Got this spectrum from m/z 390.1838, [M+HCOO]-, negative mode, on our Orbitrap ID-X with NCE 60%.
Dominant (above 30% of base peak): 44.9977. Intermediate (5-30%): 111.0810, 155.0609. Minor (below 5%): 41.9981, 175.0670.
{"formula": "C19H24FN3O2", "precursor_ion": "C20H25FN3O4-", "groups": "amide, alcohol, benzene ring, pyrazole, aryl fluoride", "smiles": "c1cc(F)c(C(=O)NCC2(C)CCCCC2O)cc1-c1cnn(C)c1"}
